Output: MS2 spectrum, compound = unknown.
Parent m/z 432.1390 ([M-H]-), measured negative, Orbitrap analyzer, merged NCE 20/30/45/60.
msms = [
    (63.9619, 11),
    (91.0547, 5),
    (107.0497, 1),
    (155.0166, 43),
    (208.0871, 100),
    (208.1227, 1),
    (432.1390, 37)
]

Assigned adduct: [M-H]-. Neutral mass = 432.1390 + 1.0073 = 433.1463 Da.
Mass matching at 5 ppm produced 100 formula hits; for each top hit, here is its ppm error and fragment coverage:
C13H28FN5O6S2 -0.5 ppm, 100%
C24H23N3O3S +0.6 ppm, 100%
C16H24F5N3O3S +1.0 ppm, 100%
Parsimony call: C24H23N3O3S (+0.6 ppm, RDBE 15) beats C13H28FN5O6S2, which covers the fragments equally but needs more heteroatom kinds.
Fragment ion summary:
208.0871 C13H10N3-, loss of C11H12O3S
155.0166 C7H7O2S-, loss of C17H15N3O
91.0547 C7H7-, loss of C17H15N3O3S
63.9619 O2S-, loss of C24H22N3O
Assigned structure Cc1ccc(S(=O)(=O)CCCC(=O)Nc2ccccc2-c2nc3ccccc3[nH]2)cc1; molecular formula C24H23N3O3S.
